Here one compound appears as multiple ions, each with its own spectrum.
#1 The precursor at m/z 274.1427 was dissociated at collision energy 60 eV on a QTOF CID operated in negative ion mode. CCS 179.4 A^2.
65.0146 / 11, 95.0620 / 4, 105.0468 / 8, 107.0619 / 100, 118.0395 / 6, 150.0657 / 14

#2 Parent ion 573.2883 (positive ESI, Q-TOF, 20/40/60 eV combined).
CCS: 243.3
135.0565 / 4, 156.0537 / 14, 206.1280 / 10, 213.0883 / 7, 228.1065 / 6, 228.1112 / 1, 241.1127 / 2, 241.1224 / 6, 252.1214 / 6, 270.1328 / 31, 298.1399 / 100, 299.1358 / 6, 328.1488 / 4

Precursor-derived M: 275.1500 from 274.1427 as [M-H]-; 275.1495 from 573.2883 as [2M+Na]+.
1. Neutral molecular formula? C12H17N7O
2. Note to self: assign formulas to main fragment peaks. from the [2M+Na]+ precursor, 298.1399 C12H17N7NaO+; 206.1280 C11H16N3O+; 156.0537 C7H7N3Na+; 135.0565 C7H7N2O+
3. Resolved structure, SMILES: n1n[nH]c(C(CCC)NC(=O)c2cn3c(n2)CCC3)n1
4. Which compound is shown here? N-[1-(1H-1,2,3,4-tetrazol-5-yl)butyl]-5H,6H,7H-pyrrolo[1,2-a]imidazole-2-carboxamide
